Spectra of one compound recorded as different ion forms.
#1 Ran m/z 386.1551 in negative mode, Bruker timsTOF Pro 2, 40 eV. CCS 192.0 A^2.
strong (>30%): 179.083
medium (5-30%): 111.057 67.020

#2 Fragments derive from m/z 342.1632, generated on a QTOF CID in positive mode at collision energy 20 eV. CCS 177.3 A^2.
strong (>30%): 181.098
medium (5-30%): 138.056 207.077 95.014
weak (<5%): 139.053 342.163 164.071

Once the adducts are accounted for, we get 341.1569 from 386.1551 as [M+HCOO]-; 341.1559 from 342.1632 as [M+H]+.
Formula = C16H21F2N3O3
Fragments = from the [M+H]+ precursor, 207.077 C10H11N2O3+
Smiles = O=C(NC1CCC(F)(F)CC1)N1CCN(C(=O)c2ccco2)CC1
